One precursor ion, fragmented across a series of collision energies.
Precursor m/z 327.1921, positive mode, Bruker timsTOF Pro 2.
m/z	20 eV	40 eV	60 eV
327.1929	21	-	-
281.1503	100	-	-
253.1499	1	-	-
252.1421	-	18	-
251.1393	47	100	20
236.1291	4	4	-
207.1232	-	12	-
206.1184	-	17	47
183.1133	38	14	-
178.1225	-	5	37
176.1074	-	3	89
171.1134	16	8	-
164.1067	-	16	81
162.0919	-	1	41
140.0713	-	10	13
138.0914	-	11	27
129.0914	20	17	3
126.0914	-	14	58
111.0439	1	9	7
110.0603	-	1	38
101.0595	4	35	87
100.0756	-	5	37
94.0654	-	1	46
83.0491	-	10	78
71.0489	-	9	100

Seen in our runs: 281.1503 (C14H21N2O4+) tops the low-energy scan, 71.0489 (C4H7O+) tops the high-energy scan.
{"adduct": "[M+H]+", "formula": "C16H26N2O5", "smiles": "C1COCCC1(OCC)C(=O)N1CC2COCCC2(C(N)=O)C1"}
